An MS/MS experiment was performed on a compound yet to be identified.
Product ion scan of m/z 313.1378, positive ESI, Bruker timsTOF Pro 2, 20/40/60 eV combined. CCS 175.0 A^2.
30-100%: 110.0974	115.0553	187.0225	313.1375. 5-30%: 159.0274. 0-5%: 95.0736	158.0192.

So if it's [M+H]+, the molecule itself is 313.1378 - 1.0073 = 312.1305 Da.
Elemental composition C18H20N2OS (+2.8 ppm, RDBE 10), picked from 41 formulas within 10 ppm.
Fragment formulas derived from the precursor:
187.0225 C11H7OS+, loss of C7H14N2
159.0274 C10H7S+, loss of C8H14N2O
110.0974 C7H12N+, loss of C11H9NOS
Substructure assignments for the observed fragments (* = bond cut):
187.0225 *C(=O)c1cscc1-c1ccccc1
159.0274 *c1cscc1-c1ccccc1
110.0974 *C1CCN(C2CC2)C1
Identified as c1(C(=O)NC2CCN(C3CC3)C2)cscc1-c1ccccc1 (molecular formula C18H20N2OS).
